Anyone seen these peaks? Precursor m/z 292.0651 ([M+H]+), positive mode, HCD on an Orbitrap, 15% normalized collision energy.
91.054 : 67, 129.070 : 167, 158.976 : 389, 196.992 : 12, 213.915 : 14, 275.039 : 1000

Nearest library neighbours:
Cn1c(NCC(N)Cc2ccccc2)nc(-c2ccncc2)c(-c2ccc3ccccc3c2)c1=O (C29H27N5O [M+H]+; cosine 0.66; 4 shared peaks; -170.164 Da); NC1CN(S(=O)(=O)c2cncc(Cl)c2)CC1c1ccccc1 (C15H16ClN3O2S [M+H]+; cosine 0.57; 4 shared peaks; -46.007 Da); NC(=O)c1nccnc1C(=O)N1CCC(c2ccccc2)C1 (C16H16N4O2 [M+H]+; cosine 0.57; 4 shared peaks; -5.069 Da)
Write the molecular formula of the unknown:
C16H15Cl2N
Which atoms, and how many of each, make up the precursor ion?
C16H16Cl2N+
Which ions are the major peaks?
275.039 C16H13Cl2+, 158.976 C7H5Cl2+, 129.070 C10H9+
To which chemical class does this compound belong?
Benzenoids > Tetralins
Can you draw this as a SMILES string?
NC1CCC(c2ccc(Cl)c(Cl)c2)c2ccccc21
Substance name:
Dasotraline
